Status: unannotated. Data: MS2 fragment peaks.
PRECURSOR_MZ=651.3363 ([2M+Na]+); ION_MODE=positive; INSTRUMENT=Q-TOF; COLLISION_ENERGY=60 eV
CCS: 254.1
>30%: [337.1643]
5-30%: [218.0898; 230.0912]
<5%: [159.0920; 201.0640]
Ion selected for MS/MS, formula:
C34H44N8NaO4+
What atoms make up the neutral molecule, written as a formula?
C17H22N4O2
Candidate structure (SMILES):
Cc1cccnc1CCNC(=O)C1CCCOC1c1ncc[nH]1
